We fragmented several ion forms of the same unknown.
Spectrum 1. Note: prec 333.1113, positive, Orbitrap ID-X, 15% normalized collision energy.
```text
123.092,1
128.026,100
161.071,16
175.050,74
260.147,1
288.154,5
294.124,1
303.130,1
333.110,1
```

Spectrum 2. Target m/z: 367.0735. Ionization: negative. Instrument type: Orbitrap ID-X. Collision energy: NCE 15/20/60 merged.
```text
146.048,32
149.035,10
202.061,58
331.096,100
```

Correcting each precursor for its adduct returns 332.1040 from 333.1113 as [M+H]+, 332.1041 from 367.0735 as [M+Cl]-.
Formula: C16H17ClN4O2
Fragments: from the [M+Cl]- precursor, 331.096 C16H16ClN4O2-; 202.061 C10H8N3O2-
Smiles: CN(Cc1cc(Cl)cn1C)C(=O)c1ccc2[nH]c(=O)n(C)c2c1
Name: N-[(4-chloro-1-methyl-1H-pyrrol-2-yl)methyl]-N,3-dimethyl-2-oxo-2,3-dihydro-1H-1,3-benzodiazole-5-carboxamide
